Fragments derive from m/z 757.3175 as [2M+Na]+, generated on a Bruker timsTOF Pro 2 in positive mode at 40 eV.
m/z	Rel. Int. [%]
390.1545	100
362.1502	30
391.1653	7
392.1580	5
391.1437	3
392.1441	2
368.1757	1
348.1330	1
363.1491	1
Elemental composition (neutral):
C19H21N5O3
Which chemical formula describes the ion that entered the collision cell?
C38H42N10NaO6+
Note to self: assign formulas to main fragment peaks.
390.1545 C19H21N5NaO3+
Propose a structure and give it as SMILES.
COc1ccc(CCC(=O)Nc2cc(-n3cnnn3)ccc2C)cc1OC
